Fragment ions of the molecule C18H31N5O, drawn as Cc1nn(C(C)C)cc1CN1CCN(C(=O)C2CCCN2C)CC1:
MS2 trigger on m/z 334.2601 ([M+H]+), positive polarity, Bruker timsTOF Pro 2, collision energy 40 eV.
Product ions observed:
82.066  2 C5H8N+, 84.082  18 C5H10N+, 95.061  100 C5H7N2+, 137.108  61 C8H13N2+
